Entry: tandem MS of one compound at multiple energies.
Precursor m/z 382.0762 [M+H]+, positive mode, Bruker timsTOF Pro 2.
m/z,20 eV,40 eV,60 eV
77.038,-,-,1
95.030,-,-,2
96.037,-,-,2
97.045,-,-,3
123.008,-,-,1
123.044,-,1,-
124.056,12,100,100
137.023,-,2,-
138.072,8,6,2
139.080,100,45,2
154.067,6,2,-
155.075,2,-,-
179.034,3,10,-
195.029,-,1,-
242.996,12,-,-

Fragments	242.996 C9H7O6S+, 124.056 C7H7FN+
Formula	C17H16FNO6S
Smiles	CCN(c1cccc(F)c1)S(=O)(=O)c1cc2c(c(C(=O)O)c1)OCCO2
